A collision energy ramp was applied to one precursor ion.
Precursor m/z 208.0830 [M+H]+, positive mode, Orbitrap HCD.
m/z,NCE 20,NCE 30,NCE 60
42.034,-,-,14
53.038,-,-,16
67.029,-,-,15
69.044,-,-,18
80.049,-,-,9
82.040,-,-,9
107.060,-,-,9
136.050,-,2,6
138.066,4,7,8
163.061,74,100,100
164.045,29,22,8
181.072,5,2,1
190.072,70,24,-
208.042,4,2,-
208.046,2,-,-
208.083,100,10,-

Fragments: 190.072 C8H8N5O+
Formula: C8H9N5O2
Smiles: Cc1nn(C)c(-n2cncn2)c1C(=O)O
